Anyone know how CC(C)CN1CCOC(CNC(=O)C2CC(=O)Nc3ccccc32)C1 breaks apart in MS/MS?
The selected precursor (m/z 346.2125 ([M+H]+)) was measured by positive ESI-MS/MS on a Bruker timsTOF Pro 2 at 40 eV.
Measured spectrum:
+++ (30-100%)	156.1387 146.0604 100.0759
++ (5-30%)	346.2120 290.1504 176.0715 173.1650 154.1230 142.1228 130.1229 130.0655 128.0496 117.1023 100.1120
+ (0-5%)	82.0650 72.0807
